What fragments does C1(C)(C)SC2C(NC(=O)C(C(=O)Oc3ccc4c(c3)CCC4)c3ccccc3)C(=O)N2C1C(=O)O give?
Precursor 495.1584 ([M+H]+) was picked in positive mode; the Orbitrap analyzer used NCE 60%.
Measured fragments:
#Ion m/z | RelativeIntensity
87.0260 | 35
114.0370 | 83
118.0649 | 31
128.0526 | 92
130.0650 | 22
156.0681 | 39
157.0760 | 100
160.0426 | 32
